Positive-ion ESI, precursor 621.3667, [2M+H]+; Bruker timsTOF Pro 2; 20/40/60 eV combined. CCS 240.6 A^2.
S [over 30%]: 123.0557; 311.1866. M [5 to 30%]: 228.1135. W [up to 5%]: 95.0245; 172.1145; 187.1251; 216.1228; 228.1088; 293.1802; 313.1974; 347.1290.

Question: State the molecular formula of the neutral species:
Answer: C18H22N4O
Question: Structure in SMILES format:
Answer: CCn1cc(C(=O)N2CC3CCCN3Cc3ccccc32)cn1
